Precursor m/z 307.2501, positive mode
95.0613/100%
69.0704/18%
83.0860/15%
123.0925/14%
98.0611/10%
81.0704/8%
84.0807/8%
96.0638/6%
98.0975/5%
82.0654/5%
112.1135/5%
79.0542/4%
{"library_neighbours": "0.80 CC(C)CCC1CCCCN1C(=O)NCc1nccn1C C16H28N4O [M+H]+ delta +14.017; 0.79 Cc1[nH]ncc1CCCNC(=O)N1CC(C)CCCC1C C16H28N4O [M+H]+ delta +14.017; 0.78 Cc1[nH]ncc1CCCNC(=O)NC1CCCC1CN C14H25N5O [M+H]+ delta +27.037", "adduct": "[M+H]+", "neutral_mass": "306.2420", "candidate_formulas": "C14H31FN4O2 (-0.9 ppm), C15H35N2O2P (-2.6 ppm), C17H30N4O (+2.8 ppm), C16H35ClN2O (-3.2 ppm), C14H34N4OS (-8.2 ppm); 7 CHNOPSFCl formulas within 10 ppm", "formula": "C17H30N4O", "rdbe": "5", "smiles": "Cc1[nH]ncc1CCCNC(=O)N1CCCC1CC(C)(C)C", "instrument": "Bruker timsTOF Pro 2", "collision_energy": "60 eV", "ccs": "178.8"}
